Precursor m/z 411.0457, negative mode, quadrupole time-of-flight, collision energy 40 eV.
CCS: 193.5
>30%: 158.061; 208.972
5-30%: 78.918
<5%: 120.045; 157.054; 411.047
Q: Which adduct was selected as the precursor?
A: [M-H]-
Q: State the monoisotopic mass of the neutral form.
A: 412.0535
Q: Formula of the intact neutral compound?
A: C19H17BrN4O2
Q: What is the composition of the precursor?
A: C19H16BrN4O2-
Q: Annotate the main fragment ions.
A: 208.972 C8H6BrN2-; 158.061 C10H8NO-; 120.045 C7H6NO-; 78.918 Br-
Q: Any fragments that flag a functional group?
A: 78.918 = bromide
Q: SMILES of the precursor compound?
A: Cc1nc2ccc(Br)cn2c1C(=O)NC(C)c1ccc2c(c1)CC(=O)N2
Q: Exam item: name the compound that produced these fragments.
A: 6-bromo-2-methyl-N-[1-(2-oxo-2,3-dihydro-1H-indol-5-yl)ethyl]imidazo[1,2-a]pyridine-3-carboxamide
